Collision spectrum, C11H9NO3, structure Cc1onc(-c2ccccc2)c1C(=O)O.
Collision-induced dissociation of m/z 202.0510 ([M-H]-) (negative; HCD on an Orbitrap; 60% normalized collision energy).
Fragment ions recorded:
<peaks>
(82.0294; 100)
(40.0189; 17)
(55.0185; 15)
(115.0423; 9)
(116.0502; 9)
(41.0029; 7)
(65.9981; 6)
</peaks>
